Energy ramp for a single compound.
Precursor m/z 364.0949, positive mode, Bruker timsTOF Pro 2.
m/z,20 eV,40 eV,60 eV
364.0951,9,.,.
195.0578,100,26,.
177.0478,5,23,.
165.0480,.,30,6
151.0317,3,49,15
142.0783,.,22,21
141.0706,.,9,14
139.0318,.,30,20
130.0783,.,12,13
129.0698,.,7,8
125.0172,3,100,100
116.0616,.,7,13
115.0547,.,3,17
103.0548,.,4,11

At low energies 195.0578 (C11H12ClO+) dominates the spectrum; 125.0172 (C7H6Cl+) does so at high energies.
{"adduct": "[M+H]+", "formula": "C18H18ClNO5", "smiles": "O=C(O)c1ccc(CNC(=O)C2(c3ccccc3Cl)CCOCC2)o1"}
